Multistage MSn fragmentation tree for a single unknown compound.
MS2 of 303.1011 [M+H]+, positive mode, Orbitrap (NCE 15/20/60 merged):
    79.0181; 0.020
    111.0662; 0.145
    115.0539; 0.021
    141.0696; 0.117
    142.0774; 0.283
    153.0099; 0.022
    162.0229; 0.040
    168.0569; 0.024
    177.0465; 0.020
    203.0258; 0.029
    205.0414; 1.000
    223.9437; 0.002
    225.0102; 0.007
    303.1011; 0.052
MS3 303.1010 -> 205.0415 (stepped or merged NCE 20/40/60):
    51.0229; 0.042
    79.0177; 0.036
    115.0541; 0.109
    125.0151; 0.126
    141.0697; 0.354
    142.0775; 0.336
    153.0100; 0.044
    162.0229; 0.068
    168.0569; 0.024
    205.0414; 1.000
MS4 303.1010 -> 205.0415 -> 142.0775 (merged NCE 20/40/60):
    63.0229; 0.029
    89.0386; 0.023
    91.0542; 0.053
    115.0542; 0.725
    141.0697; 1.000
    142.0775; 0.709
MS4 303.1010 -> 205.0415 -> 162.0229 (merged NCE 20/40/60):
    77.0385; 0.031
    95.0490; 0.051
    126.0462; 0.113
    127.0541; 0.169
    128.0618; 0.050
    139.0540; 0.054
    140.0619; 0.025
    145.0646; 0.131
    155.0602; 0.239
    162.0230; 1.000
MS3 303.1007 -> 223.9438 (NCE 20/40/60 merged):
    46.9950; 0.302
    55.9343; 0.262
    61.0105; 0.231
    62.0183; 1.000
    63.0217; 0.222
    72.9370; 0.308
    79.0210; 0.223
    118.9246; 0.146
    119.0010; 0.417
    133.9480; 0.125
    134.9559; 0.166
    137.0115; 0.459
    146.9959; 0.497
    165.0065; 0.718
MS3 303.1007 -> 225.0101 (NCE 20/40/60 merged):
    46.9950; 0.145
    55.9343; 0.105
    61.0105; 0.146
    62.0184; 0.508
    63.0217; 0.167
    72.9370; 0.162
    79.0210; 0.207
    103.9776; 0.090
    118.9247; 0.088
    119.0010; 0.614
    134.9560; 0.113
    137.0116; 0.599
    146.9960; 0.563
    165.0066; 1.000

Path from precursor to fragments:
C15H16ClN4O+ -(C3H6N4)-> C12H10ClO+ -(CClO)-> C11H10+
C15H16ClN4O+ -(C3H6N4)-> C12H10ClO+ -(C2H3O)-> C10H7Cl+
- Which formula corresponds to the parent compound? C15H15ClN4O
- Top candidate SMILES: Cc1nc(NCc2ccc(-c3cccc(Cl)c3C)o2)n[nH]1
